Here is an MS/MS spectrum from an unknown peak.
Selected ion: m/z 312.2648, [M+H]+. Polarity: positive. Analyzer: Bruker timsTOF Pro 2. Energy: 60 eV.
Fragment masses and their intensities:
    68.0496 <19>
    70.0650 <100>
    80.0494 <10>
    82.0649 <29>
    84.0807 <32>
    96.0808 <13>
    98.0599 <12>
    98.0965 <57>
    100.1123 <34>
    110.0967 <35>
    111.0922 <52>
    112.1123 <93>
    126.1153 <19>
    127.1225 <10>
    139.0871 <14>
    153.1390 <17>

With [M+H]+ as the ion type, we get M = 312.2648 - 1.0073 = 311.2575.
Considering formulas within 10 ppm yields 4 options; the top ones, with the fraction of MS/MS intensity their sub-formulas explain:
C17H33N3O2 +0.8 ppm, 100%
C10H30FN9O +5.7 ppm, 6%
C15H32F3N3 +8.6 ppm, 6%
C13H29N9 +9.4 ppm, 98%
The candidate C17H33N3O2 wins on explained fragment intensity; error +0.8 ppm, RDBE 3.
Taking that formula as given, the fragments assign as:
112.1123 C7H14N+, loss of C10H20N2O2
111.0922 C6H11N2+, loss of C11H23NO2
110.0967 C7H12N+, loss of C10H22N2O2
98.0965 C6H12N+, loss of C11H22N2O2
70.0650 C4H8N+, loss of C13H26N2O2
Pieces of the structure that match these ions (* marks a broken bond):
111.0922 *CN1CCCN(*)CC1
98.0965 *CCCN(*)C(C)C
70.0650 *CN(*)C(C)C
The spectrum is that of 3-[4-(2-hydroxy-2-methylpropyl)-1,4-diazepan-1-yl]-1-(propan-2-yl)piperidin-2-one, C17H33N3O2, SMILES CC(C)N1CCCC(N2CCCN(CC(C)(C)O)CC2)C1=O.
